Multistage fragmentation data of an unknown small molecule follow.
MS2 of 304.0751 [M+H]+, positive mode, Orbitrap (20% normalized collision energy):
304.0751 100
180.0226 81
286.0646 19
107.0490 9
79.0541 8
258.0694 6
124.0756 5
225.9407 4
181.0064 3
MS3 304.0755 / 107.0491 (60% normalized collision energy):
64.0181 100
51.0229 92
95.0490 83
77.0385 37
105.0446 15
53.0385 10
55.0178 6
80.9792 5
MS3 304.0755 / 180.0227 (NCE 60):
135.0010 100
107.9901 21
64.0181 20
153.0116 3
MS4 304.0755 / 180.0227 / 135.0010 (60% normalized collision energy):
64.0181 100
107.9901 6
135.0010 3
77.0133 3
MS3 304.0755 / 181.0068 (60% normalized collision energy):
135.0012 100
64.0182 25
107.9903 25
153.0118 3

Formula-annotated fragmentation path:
C14H14N3O3S+, minus C7H7N3O2S gives C7H7O+
C14H14N3O3S+, minus C7H8O2 gives C7H6N3OS+, minus CH3NO gives C6H3N2S+
Formula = C14H13N3O3S
Smiles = O=C(O)C1CC2CCC1N2C(=O)c1ncnc2ccsc12
